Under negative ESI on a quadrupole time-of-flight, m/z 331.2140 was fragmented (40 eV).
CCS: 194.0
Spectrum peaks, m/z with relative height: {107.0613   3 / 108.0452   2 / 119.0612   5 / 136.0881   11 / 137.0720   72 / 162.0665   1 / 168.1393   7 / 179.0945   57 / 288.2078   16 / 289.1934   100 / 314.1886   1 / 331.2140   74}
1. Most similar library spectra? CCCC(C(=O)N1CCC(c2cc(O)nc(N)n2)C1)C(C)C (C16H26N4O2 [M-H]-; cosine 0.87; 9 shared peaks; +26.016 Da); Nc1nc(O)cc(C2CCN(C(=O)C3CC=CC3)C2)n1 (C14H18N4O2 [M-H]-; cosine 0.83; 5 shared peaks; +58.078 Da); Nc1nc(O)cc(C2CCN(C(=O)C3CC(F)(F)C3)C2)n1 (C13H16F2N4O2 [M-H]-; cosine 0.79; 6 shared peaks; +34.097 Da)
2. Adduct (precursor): [M-H]-
3. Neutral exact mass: 332.2212
4. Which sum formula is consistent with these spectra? C18H28N4O2
5. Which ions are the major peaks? 288.2078 C17H26N3O-; 179.0945 C8H11N4O-; 168.1393 C10H18NO-; 137.0720 C7H9N2O-; 136.0881 C7H10N3-; 119.0612 C7H7N2-; 107.0613 C6H7N2-
6. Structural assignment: C(=O)(C1CC(C)CC(C)(C)C1)N1CCC(c2cc(O)nc(N)n2)C1
7. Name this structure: 2-amino-6-[1-(3,3,5-trimethylcyclohexanecarbonyl)pyrrolidin-3-yl]pyrimidin-4-ol
